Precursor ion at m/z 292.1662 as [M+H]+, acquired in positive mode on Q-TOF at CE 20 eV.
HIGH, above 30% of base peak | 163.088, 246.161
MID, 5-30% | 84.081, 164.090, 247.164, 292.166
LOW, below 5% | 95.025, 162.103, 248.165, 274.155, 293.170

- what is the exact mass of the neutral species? 291.1583
- Which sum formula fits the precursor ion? C15H22N3O3+
- Deduce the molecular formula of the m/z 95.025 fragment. C4H3N2O+
- Which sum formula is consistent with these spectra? C15H21N3O3
- What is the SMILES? O=C(NC1(C(=O)O)CCCC1)c1ccn(C2CCCC2)n1
